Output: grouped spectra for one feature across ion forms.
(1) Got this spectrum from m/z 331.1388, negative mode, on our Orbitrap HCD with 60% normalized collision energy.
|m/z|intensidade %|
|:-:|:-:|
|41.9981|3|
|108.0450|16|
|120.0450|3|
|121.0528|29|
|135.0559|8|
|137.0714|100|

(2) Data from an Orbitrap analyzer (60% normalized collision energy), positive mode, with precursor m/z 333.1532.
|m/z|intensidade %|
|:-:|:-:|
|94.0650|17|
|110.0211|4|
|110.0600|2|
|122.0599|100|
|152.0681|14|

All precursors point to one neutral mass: 332.1461 from 331.1388 as [M-H]-, 332.1459 from 333.1532 as [M+H]+.
Which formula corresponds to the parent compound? C14H19F3N4O2
Fragment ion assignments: from the [M+H]+ precursor, 152.0681 C6H9F3N+; 122.0599 C7H8NO+; 110.0211 C3H3F3N+; 94.0650 C6H8N+
Structure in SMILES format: c1c(C)c[nH]c(=O)c1CNC(=O)NC1CCN(CC(F)(F)F)C1
